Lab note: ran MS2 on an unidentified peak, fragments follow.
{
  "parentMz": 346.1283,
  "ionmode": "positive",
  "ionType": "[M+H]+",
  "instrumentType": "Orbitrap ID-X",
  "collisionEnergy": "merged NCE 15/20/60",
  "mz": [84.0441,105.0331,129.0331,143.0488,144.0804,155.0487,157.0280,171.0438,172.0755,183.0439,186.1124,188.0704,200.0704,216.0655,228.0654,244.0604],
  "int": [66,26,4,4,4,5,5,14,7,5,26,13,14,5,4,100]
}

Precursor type [M+H]+; M(neutral) = 346.1283 - 1.0073 = 345.1210 Da.
Candidates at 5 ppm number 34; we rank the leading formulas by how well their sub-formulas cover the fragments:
C18H19NO6 -0.6 ppm, 100%
C11H19N7O4S -2.6 ppm, 92%
C11H16FN7O5 +3.8 ppm, 92%
C9H21FN5O6P -0.9 ppm, 90%
C10H23N3O8S +1.3 ppm, 86%
C18H19NO6 was retained as the molecular formula: -0.6 ppm, RDBE 10, best fragment agreement.
Breaking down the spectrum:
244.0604 C13H10NO4+, loss of C5H10O2
200.0704 C12H10NO2+, loss of C6H10O4
188.0704 C11H10NO2+, loss of C7H10O4
186.1124 C9H16NO3+, loss of C9H4O3
171.0438 C11H7O2+, loss of C7H13NO4
105.0331 C7H5O+, loss of C11H15NO5; benzoyl
84.0441 C4H6NO+, loss of C14H14O5
Proposed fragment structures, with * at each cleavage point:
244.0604 *C(=O)C1=C(C)NC2(O)c3ccccc3C(=O)C12O
186.1124 *NC(C)=C(*)C(=O)OCC1CCCO1
105.0331 *C(=O)c1ccccc1*
Taken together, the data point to C(OC(=O)C1=C(C)NC2(O)c3ccccc3C(=O)C12O)C1CCCO1 (C18H19NO6).
